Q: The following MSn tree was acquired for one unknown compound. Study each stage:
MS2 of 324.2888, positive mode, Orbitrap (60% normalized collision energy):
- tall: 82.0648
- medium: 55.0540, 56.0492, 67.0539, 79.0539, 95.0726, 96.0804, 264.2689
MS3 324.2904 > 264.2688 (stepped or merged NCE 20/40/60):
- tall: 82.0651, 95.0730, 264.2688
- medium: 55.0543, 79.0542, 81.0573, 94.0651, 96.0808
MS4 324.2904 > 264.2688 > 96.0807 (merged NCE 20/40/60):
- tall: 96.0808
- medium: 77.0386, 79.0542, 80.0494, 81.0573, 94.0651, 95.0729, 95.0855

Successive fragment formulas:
C20H38NO2+ -(C2H4O2)-> C18H34N+ -(C12H24)-> C6H10N+
What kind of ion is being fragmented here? [M+H-H2O]+. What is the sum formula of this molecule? C20H39NO3. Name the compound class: Sphingolipids / Ceramides. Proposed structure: CCCCCCCCCCCCCC=CC(O)C(CO)NC(C)=O. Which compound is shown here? N-acetylsphingosine.
